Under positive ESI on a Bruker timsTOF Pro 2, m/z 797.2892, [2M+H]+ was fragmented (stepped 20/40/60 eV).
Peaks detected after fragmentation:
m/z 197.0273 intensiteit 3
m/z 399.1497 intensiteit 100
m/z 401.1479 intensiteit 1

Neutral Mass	398.1413
Formula	C20H22N4O3S
Precursor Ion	C40H45N8O6S2+
